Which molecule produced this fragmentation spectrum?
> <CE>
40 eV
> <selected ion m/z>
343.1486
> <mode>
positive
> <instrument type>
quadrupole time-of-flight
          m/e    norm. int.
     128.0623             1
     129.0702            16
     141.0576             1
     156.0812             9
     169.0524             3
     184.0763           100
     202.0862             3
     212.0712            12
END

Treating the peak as [M+H]+ leaves a neutral of 343.1486 - 1.0073 = 342.1413 Da.
Elemental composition C19H22N2O2S (+3.3 ppm, RDBE 10), picked from 63 formulas within 10 ppm.
Can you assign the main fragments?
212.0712 C13H10NO2+, loss of C6H13NS
184.0763 C12H10NO+, loss of C7H13NOS
169.0524 C11H7NO+, loss of C8H16NOS
156.0812 C11H10N+, loss of C8H13NO2S
Substructures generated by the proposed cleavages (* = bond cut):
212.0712 *C(=O)c1ccc(Oc2cccc(C)c2)cn1
184.0763 *c1ccc(Oc2cccc(C)c2)cn1
169.0524 *c1cccc(Oc2ccc(*)nc2)c1
Verdict: c1nc(C(=O)N2CCC(SC)CC2)ccc1Oc1cccc(C)c1 (formula C19H22N2O2S).
